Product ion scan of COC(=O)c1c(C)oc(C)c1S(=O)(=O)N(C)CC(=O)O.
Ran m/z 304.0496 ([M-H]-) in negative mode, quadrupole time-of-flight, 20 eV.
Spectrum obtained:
Large: 88.039 [C3H6NO2-] 153.055 [C8H9O3-] | Medium: 217.018 [C8H9O5S-] 304.049 [C11H14NO7S-] | Small: 164.070
CCS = 171.5
